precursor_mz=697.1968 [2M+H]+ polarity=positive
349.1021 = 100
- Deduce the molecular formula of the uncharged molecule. C17H17FN2O3S
- Instrument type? Bruker timsTOF Pro 2
- Energy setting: 20 eV
- CCS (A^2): 233.8
